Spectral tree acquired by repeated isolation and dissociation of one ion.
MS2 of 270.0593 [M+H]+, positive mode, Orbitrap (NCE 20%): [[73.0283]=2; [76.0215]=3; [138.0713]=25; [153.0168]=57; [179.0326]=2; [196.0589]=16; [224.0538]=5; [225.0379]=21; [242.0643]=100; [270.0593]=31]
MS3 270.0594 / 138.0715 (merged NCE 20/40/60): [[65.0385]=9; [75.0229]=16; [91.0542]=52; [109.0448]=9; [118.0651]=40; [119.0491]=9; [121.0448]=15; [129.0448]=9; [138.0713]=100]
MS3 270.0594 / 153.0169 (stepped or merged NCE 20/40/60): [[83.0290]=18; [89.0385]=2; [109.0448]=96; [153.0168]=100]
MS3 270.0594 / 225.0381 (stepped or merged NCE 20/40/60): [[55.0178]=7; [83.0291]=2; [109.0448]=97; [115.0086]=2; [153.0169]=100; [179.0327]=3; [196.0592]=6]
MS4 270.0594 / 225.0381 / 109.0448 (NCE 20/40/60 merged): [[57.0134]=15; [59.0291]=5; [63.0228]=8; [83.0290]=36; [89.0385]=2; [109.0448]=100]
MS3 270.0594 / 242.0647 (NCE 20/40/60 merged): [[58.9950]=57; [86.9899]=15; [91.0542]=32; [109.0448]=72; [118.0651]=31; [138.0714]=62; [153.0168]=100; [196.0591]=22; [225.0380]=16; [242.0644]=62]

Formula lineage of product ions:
C12H13FNO3S+, minus C4H4O3S gives C8H9FN+
C12H13FNO3S+, minus C4H7NO3 gives C8H6FS+
C12H13FNO3S+, minus CH3NO gives C11H10FO2S+, minus C4H4O2S gives C7H6F+
C12H13FNO3S+, minus CO gives C11H13FNO2S+
FORMULA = C12H12FNO3S
SMILES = O=C(O)C1CSC(Cc2ccccc2F)C(=O)N1
